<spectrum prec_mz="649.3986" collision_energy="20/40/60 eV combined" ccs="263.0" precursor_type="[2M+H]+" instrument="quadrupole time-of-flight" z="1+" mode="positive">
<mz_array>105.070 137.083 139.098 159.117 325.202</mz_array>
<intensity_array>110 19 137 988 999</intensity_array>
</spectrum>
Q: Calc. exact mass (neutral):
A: 324.1950
Q: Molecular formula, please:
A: C19H24N4O
Q: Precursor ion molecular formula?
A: C38H49N8O2+
Q: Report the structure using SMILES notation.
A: Cc1cccc(C2(C(=O)N3CCC(c4nnc[nH]4)C3)CCCC2)c1
